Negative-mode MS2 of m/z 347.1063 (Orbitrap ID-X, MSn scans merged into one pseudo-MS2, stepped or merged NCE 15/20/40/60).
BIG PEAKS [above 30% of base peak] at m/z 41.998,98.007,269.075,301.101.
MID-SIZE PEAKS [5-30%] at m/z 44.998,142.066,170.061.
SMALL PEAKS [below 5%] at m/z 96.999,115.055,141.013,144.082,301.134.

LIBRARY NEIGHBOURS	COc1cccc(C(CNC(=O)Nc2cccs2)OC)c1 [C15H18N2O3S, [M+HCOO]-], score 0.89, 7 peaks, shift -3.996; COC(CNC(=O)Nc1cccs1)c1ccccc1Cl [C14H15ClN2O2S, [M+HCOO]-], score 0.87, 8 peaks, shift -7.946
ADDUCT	[M+HCOO]-
FORMULA	C16H18N2O2S
PRECURSOR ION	C17H19N2O4S-
SMILES	COC1(CNC(=O)Nc2cccs2)Cc2ccccc2C1
